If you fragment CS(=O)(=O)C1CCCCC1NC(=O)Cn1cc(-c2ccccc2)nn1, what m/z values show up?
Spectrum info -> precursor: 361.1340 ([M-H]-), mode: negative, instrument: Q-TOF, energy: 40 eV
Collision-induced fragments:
short (<5%):
101.040, 116.050
medium (5-30%):
63.964
tall (>30%):
78.987, 173.072
CCS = 189.1
